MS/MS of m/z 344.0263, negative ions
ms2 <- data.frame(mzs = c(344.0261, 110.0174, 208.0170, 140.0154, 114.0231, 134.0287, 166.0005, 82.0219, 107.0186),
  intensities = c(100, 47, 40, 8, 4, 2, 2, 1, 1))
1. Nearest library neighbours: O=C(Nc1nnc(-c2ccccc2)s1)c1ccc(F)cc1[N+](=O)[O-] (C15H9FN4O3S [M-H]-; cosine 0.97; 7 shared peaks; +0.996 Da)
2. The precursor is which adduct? [M-H]-
3. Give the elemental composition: C14H8FN5O3S
4. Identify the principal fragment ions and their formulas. 140.0154 C6H3FNO2-
5. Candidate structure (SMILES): O=C(Nc1nnc(-c2ccccn2)s1)c1ccc(F)cc1[N+](=O)[O-]
6. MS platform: Bruker timsTOF Pro 2
7. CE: stepped 20/40/60 eV
8. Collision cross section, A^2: 176.4
